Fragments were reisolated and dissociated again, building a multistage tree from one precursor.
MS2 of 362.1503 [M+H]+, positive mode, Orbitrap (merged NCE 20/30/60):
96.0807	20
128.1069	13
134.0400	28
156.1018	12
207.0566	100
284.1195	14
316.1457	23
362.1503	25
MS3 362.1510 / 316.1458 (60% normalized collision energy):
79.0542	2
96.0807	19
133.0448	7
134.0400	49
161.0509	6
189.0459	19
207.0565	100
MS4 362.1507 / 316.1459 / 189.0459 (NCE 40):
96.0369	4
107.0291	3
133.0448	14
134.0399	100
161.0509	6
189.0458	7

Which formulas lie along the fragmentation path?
C18H21FN3O4+, minus CH2O2 gives C17H19FN3O2+, minus C7H13NO gives C10H6FN2O+
Determine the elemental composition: C18H20FN3O4. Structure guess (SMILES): COCC1(C(=O)O)CCN(C(=O)c2cc(-c3ccc(F)cc3)n[nH]2)CC1.
